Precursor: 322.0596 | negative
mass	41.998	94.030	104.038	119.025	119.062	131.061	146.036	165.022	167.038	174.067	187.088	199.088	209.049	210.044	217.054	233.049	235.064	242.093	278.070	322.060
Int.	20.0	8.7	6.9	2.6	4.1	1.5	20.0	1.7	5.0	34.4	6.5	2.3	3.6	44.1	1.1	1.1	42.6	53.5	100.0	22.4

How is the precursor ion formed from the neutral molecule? [M-H]-
Formulas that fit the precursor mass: C14H14ClN3O4 (-1.3 ppm), C9H14ClF4N3O3 (+2.8 ppm), C7H20Cl2N5O3P (-3.7 ppm), C10H15FN3O6P (-4.3 ppm), C7H10F5N5O4 (+4.9 ppm); 36 CHNOPSFCl formulas within 5 ppm
Neutral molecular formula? C14H14ClN3O4
Annotate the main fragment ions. 278.070 C13H13ClN3O2-, 242.093 C13H12N3O2-, 235.064 C12H12ClN2O-, 210.044 C9H9ClN3O-, 174.067 C9H8N3O-
What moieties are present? carboxylic acid, amide, urea, benzene ring, aryl chloride
Translate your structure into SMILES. O=C1NCCN1c1cc(NC(=O)C2(C(=O)O)CC2)ccc1Cl
Which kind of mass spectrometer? Orbitrap ID-X, MSn scans merged into one pseudo-MS2
Which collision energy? merged NCE 20/30/40/60
